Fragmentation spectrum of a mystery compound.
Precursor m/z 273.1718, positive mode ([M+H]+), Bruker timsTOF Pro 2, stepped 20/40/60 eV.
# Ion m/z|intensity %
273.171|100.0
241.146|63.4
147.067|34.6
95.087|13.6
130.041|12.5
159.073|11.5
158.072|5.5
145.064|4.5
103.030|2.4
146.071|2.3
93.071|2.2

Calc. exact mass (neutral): 272.1637
Composition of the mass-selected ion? C15H21N4O+
Label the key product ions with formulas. 241.146 C14H17N4+; 158.072 C9H8N3+; 147.067 C7H7N4+; 130.041 C7H4N3+; 95.087 C7H11+
Assignment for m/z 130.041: C7H4N3+
Name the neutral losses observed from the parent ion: CH4O (methanol) to 241.146
What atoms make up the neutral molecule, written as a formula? C15H20N4O
Ring/double-bond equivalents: 8
Functional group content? methoxy, aniline nitrogen, pyridine
Annotation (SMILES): COC1CCCCCC1Nc1ccc2nccnc2n1
